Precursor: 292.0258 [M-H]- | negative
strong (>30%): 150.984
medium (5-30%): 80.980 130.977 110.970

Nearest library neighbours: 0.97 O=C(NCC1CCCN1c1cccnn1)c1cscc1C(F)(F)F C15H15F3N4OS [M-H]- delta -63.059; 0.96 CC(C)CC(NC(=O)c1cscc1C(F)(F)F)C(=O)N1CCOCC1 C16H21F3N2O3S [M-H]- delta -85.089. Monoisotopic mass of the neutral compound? 293.0333. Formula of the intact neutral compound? C11H10F3NO3S. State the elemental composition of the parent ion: C11H9F3NO3S-. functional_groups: carboxylic acid, amide, thiophene, trifluoromethyl. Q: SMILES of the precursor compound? C1CC1(CNC(=O)c1cscc1C(F)(F)F)C(=O)O. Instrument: Bruker timsTOF Pro 2. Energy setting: 40 eV. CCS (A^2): 171.0.
